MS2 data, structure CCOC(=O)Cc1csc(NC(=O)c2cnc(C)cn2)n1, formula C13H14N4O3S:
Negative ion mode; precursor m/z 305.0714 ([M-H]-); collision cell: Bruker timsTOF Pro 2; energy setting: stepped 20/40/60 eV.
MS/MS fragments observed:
93.046 <2>; 137.989 <3>; 161.047 <77>
233.050 <5>; 259.030 <6>; 305.071 <100>
